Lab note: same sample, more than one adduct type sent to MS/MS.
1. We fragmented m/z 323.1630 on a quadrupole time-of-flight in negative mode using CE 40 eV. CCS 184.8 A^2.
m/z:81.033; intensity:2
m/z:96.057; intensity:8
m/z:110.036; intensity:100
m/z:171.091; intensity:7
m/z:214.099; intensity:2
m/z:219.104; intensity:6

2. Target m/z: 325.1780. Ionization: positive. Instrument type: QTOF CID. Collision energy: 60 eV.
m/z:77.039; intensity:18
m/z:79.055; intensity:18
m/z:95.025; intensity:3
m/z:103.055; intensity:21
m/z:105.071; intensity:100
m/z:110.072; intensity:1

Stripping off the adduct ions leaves 324.1703 from 323.1630 as [M-H]-; 324.1707 from 325.1780 as [M+H]+.
Based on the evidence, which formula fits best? C17H20N6O. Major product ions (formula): from the [M-H]- precursor, 171.091 C11H11N2-, 110.036 C4H4N3O-, 96.057 C4H6N3-. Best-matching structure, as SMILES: CCc1nc(CNC(=O)c2ccn(CCc3ccccc3)n2)n[nH]1. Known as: N-[(5-ethyl-1H-1,2,4-triazol-3-yl)methyl]-1-(2-phenylethyl)-1H-pyrazole-3-carboxamide.
